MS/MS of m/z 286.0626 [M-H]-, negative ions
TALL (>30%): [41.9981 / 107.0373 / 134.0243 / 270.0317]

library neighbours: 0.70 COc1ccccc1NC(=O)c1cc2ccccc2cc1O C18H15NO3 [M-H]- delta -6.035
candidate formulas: C10H14F4NO2P (+0.2 ppm), C11H15Cl2N5 (-2.0 ppm), C14H10FN3O3 (-2.6 ppm), C14H13ClF3N (+3.5 ppm), C16H14ClNO2 (-5.0 ppm); 22 CHNOPSFCl formulas within 5 ppm
formula: C16H14ClNO2
fragments: 270.0317 C15H9ClNO2-, 134.0243 C7H4NO2-, 107.0373 C6H5NO-, 41.9981 CNO-
class: Phenylpropanoids and polyketides > Cinnamic acids and derivatives > Cinnamic acid amides
smiles: Clc1ccc(C=CC(=O)Nc2cccc(OC)c2)cc1
instrument: Orbitrap ID-X
collision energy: NCE 60
